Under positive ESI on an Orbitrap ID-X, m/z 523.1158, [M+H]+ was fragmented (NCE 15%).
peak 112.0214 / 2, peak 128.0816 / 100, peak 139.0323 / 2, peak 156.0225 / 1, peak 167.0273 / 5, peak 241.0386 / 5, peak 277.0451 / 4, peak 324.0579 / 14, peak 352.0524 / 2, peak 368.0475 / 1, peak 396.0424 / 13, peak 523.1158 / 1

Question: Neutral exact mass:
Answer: 522.1104
Question: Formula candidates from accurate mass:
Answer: C14H25ClF5N4O7P (+3.0 ppm), C19H22N8O6S2 (-3.5 ppm), C19H19F5N6O4S (-4.5 ppm), C15H25ClF2N6O8S (-5.0 ppm); 319 CHNOPSFCl formulas within 5 ppm
Question: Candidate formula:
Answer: C19H22N8O6S2
Question: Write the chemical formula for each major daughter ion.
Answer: 396.0424 C14H14N5O5S2+, 324.0579 C12H14N5O2S2+, 128.0816 C5H10N3O+
Question: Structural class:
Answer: Lactams / Beta lactams
Question: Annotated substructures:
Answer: carboxylic acid, amide, lactam, alcohol, thioether, pyrazole, thiazole
Question: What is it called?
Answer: cefoselisum
Question: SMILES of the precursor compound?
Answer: c1sc(N)nc1C(=NOC)C(=O)NC1C(=O)N2C(C(=O)O)=C(Cn3ccc(=N)n3CCO)CSC12
